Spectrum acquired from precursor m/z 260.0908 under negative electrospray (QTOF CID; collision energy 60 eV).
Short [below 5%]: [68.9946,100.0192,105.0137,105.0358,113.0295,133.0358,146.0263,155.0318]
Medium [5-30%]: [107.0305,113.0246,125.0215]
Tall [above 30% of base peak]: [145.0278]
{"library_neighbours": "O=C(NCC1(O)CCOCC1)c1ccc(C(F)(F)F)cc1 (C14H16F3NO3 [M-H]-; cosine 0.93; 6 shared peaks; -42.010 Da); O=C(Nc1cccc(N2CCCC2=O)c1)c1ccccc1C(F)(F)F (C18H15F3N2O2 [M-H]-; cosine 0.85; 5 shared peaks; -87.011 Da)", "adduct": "[M-H]-", "formula": "C12H14F3NO2", "fragments": "145.0278 C7H4F3-, 107.0305 C7H4F-, 105.0137 C7H2F-", "smiles": "CC(C)(O)CNC(=O)c1ccc(C(F)(F)F)cc1"}
